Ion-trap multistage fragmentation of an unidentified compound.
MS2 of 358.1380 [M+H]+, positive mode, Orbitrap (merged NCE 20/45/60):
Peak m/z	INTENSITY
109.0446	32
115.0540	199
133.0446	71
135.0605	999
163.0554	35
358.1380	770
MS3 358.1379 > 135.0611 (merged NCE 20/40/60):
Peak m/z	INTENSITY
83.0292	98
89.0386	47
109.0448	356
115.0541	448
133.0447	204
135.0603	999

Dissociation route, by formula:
C19H21FN3OS+ -(C10H13N3OS)-> C9H8F+
Q: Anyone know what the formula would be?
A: C19H20FN3OS
Q: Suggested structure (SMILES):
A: O=C(N1CC2CN(c3nccs3)CC2C1)C1(c2ccc(F)cc2)CC1
